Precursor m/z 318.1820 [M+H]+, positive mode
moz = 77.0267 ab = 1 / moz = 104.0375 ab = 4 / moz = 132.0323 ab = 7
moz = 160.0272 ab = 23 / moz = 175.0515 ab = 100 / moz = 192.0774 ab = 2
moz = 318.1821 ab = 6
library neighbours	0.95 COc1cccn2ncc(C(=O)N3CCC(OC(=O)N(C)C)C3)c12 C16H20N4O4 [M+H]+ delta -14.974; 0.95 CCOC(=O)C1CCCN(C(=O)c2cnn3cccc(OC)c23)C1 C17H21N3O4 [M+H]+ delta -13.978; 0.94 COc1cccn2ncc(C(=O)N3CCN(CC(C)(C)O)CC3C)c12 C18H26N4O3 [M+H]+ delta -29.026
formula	C17H23N3O3
groups	amide; methoxy; pyridine; pyrazole
name	4-methoxy-N-[2-(oxan-2-yl)propan-2-yl]pyrazolo[1,5-a]pyridine-3-carboxamide
smiles	COc1cccn2ncc(C(=O)NC(C)(C)C3CCCCO3)c12
instrument	Bruker timsTOF Pro 2
collision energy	stepped 20/40/60 eV
ccs	173.6
